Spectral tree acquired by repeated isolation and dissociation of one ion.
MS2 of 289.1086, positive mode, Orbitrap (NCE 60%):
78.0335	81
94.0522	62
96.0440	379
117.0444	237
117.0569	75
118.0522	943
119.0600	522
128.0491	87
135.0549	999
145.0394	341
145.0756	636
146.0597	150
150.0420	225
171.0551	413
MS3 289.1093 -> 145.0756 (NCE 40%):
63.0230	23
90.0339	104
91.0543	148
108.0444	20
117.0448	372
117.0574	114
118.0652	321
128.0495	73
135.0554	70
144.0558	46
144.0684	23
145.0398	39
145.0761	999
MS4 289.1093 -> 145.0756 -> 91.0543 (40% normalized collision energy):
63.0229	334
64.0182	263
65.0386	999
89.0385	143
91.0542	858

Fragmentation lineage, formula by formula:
C17H13N4O+ -(C8H4N2O)-> C9H9N2+ -(C2H2N2)-> C7H7+
{"adduct": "[M+H]+", "formula": "C17H12N4O", "smiles": "O=C(Nc1cnc2ccccc2c1)c1ccc2nccn2c1"}
